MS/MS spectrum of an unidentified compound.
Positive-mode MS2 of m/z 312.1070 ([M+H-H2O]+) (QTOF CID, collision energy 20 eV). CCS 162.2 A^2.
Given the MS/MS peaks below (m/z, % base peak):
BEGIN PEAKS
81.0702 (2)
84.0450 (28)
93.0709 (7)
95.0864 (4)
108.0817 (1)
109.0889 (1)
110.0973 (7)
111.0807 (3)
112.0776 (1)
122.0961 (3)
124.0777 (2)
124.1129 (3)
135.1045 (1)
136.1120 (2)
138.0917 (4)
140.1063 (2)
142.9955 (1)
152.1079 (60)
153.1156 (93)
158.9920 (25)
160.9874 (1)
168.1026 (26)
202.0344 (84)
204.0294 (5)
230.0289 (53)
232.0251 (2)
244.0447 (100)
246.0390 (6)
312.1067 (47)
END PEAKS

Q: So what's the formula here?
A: C15H20FNO4S
Q: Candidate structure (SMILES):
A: O=S(=O)(c1ccccc1F)N1CCOCC1C1CCCC1O
